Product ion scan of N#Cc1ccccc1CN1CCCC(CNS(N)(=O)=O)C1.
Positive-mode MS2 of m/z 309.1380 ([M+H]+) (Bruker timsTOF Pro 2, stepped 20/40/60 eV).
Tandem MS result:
m/z 89.039 21 (C7H5+) | 96.081 6 (C6H10N+) | 116.050 100 (C8H6N+) | 159.092 12 (C10H11N2+) | 199.123 9 (C13H15N2+) | 211.123 8 (C14H15N2+) | 213.139 8 (C14H17N2+) | 228.150 8 (C14H18N3+) | 230.165 13 (C14H20N3+) | 292.112 58 (C14H18N3O2S+) | 294.109 6 | 309.139 68 (C14H21N4O2S+)
CCS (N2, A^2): 167.1
